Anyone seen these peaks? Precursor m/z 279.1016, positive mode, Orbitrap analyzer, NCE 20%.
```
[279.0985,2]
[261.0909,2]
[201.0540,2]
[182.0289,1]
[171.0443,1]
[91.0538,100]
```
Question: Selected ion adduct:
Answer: [M+H]+
Question: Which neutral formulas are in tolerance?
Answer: C18H14O3 (+0.1 ppm), C16H16F2S (+0.9 ppm), C6H14F4N6S (+2.3 ppm); 19 CHNOPSFCl formulas within 5 ppm
Question: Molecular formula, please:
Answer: C18H14O3
Question: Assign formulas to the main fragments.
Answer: 91.0538 C7H7+
Question: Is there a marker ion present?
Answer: 91.0538 = benzyl/tropylium
Question: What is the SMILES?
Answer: C(=O)(O)c1cc2ccccc2cc1OCc1ccccc1
